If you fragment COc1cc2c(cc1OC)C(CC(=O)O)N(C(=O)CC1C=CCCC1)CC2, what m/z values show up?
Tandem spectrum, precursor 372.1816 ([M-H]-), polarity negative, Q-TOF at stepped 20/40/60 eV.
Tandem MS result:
mz[147.0456] = 100 C9H7O2-
mz[250.1088] = 72 C13H16NO4-
mz[162.0689] = 58 C10H10O2-
mz[372.1820] = 48 C21H26NO5-
mz[328.1919] = 28 C20H26NO3-
mz[177.0927] = 11 C11H13O2-
mz[146.0374] = 8 C9H6O2-
mz[119.0500] = 3 C8H7O-
CCS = 196.8
